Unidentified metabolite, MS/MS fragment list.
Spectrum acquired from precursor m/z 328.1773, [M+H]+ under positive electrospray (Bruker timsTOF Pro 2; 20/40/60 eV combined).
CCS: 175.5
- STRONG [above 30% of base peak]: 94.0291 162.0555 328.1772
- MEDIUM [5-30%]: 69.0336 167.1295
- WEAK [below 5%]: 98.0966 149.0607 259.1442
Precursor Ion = C17H22N5O2+
Fragments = 167.1295 C8H15N4+, 162.0555 C9H8NO2+, 94.0291 C5H4NO+
Formula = C17H21N5O2
Groups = tertiary amine, piperidine, furan
Smiles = Cc1oc(-c2ccco2)nc1CN1CCCC(Cn2cncn2)C1
